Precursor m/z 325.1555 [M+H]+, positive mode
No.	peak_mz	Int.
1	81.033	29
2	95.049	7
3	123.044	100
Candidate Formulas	C19H20N2O3 (+2.6 ppm), C11H21F5N2O3 (+3.1 ppm), C17H17FN6 (-5.1 ppm); 43 CHNOPSFCl formulas within 10 ppm
Formula	C19H20N2O3
Precursor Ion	C19H21N2O3+
Rdbe	11
Groups	amide; benzene ring; piperidine; furan
Smiles	Cc1cc(C(=O)N2CCC(c3nc4ccccc4o3)CC2)c(C)o1
Instrument	Bruker timsTOF Pro 2
Collision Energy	60 eV
Ccs	177.6
